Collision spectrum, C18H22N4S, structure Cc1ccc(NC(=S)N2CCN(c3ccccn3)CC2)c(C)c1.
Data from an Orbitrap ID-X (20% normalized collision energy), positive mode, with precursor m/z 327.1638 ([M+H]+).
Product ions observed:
- >30%: 164.1182	206.0746
- 5-30%: 121.0760	327.1623
- <5%: 164.0530	147.0916
